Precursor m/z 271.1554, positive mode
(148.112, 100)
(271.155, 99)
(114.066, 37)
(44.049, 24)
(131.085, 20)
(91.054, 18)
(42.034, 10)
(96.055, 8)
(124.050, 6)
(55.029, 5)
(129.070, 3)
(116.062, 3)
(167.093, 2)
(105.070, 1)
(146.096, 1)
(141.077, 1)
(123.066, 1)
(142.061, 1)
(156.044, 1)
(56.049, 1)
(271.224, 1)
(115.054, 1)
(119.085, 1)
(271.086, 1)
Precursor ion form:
[M+H]+
Suggest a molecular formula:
C15H18N4O
Detected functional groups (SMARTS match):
amide; benzene ring
Propose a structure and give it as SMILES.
Cc1nc(CC(=O)N2Cc3ccccc3CC2C)n[nH]1
MS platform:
Orbitrap ID-X
Collision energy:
NCE 20/30/60 merged
